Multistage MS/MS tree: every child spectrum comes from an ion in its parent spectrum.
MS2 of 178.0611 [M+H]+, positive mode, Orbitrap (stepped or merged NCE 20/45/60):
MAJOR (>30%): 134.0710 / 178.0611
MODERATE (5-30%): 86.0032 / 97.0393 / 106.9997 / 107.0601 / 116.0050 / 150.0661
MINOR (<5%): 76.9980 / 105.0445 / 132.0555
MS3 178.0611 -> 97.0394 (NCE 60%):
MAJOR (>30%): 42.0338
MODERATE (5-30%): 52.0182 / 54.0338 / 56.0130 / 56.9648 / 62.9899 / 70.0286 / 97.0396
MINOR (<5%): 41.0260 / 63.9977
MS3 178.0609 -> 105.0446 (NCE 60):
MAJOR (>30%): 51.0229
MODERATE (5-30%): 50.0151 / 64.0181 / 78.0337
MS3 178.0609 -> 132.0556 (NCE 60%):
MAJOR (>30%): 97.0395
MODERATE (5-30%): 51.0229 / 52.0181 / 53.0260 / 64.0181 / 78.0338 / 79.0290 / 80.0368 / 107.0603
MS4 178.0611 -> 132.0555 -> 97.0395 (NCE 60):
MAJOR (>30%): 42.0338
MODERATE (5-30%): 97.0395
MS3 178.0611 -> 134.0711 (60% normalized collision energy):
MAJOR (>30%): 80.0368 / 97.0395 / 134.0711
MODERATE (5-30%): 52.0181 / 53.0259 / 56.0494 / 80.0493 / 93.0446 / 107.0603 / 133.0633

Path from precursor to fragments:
C8H8N3O2+ -(CH2O2)-> C7H6N3+
C8H8N3O2+ -(CO2)-> C7H8N3+
formula: C8H7N3O2
smiles: Cc1nc2ncccn2c1C(=O)O
